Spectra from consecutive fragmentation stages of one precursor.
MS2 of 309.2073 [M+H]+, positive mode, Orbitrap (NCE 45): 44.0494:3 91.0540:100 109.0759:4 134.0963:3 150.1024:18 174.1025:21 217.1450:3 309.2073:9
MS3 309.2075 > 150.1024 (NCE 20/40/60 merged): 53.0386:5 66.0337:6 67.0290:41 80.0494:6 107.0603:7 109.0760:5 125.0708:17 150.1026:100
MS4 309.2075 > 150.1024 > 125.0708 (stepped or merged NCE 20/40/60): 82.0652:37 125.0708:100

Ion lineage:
C19H25N4+ -(C11H13N)-> C8H12N3+
FORMULA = C19H24N4
SMILES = c1(C)cc(C)nc(N2CC3CN(Cc4ccccc4)CC3C2)n1
